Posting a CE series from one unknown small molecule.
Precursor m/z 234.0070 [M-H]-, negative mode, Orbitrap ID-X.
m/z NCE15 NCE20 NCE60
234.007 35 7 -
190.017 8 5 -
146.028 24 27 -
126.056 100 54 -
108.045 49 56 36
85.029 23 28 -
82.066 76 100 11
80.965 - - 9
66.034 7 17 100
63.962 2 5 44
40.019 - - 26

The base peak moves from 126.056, C6H8NO2-, at the lowest energy to 66.034, C4H4N-, at the highest.
{"fragments": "146.028 C5H8NO2S-, 126.056 C6H8NO2-, 108.045 C6H6NO-, 85.029 C4H5O2-, 82.066 C5H8N-, 66.034 C4H4N-, 63.962 O2S-, 40.019 C2H2N-", "formula": "C7H9NO6S", "smiles": "NC1(C(=O)O)CS(=O)(=O)C2C(C(=O)O)C21"}
